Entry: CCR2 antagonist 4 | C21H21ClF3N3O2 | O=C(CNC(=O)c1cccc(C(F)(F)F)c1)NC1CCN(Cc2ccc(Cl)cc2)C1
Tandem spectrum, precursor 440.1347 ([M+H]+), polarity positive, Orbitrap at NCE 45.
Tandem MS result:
short [0-5%]:
68.049 / 85.076 / 211.100
medium [5-30%]:
173.021
tall [30-100%]:
125.015
